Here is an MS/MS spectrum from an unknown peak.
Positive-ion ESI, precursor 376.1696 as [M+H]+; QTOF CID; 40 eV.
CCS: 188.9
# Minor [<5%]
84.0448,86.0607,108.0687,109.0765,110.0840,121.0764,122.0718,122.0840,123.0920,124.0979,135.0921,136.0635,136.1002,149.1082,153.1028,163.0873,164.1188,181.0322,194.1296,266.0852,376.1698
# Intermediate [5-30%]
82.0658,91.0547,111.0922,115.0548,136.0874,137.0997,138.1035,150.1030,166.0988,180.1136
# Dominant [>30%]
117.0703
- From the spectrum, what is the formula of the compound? C19H25N3O3S
- Give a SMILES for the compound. C1CN(S(=O)(=O)C2CC2c2ccccc2)C(c2c(C)nn(C)c2C)CO1
